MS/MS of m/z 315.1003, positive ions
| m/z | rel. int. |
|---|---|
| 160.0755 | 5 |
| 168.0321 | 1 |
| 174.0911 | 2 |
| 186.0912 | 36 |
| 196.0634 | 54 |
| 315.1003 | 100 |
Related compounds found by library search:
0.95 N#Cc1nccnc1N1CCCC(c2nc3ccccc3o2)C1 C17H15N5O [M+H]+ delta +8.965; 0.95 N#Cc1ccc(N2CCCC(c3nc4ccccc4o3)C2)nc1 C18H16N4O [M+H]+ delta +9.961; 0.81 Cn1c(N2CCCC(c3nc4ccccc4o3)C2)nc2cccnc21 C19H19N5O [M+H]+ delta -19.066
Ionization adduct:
[M+H]+
Candidate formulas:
C11H20FO7P (-0.1 ppm), C16H15ClN4O (-1.3 ppm), C13H21ClF2O2S (+3.6 ppm); 31 CHNOPSFCl formulas within 5 ppm
Candidate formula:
C16H15ClN4O
Assigned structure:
Clc1cnc(N2CCCC(c3nc4ccccc4o3)C2)nc1
Which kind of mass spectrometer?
Orbitrap ID-X
Which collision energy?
20% (normalized)
